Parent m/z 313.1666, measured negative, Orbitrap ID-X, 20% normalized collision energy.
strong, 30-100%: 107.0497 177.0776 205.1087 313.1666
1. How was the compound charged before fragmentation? [M-H]-
2. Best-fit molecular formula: C17H22N4O2
3. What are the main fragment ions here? 205.1087 C10H13N4O-, 177.0776 C8H9N4O-, 107.0497 C7H7O-
4. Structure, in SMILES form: Cc1cccc(OCCC(=O)Nc2cn[nH]c2C2CCNC2)c1
5. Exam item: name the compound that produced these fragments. 3-(3-methylphenoxy)-N-[5-(pyrrolidin-3-yl)-1H-pyrazol-4-yl]propanamide
